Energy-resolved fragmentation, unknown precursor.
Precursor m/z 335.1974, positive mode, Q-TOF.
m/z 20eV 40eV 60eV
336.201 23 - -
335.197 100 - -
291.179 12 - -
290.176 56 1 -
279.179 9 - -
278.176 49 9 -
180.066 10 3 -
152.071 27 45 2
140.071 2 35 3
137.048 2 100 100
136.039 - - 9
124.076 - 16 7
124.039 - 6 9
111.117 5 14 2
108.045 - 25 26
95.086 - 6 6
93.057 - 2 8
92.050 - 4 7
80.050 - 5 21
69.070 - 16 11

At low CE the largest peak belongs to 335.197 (C18H27N2O4+); by high CE, 137.048 (C7H7NO2+) is largest.
ADDUCT	[M+H]+
FRAGMENTS	290.176 C17H24NO3+, 278.176 C16H24NO3+, 152.071 C8H10NO2+, 140.071 C7H10NO2+, 137.048 C7H7NO2+, 124.076 C7H10NO+, 111.117 C8H15+, 108.045 C6H6NO+
FORMULA	C18H26N2O4
SMILES	O=C(N)COc1cc(NC(=O)CC2CCCC(C)C2)ccc1OC
